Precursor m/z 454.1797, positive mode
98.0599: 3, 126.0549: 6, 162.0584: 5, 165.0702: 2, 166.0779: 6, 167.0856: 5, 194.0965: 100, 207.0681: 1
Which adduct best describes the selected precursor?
[M+H]+
How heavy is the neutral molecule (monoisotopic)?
453.1722
Q: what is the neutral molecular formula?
C24H27N3O4S
Functional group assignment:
amide; lactam; sulfone; tertiary amine; benzene ring
Top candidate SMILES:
O=C(NCCN1CCS(=O)(=O)CC1)C1CC(=O)N(c2ccc3c(c2)Cc2ccccc2-3)C1
Instrument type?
Orbitrap ID-X
Collision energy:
NCE 60
